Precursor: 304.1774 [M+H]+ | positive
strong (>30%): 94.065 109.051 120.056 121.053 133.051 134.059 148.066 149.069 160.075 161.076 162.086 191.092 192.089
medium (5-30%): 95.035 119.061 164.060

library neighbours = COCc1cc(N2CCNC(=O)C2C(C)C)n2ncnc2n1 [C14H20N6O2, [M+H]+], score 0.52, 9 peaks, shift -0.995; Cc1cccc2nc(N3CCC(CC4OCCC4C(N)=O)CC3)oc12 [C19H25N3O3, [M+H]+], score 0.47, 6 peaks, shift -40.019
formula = C15H21N5O2
groups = methoxy; pyrimidine
smiles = COCc1cc(N(CC2CCOC2)C2CC2)n2ncnc2n1
instrument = Bruker timsTOF Pro 2
collision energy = 60 eV
ccs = 171.2
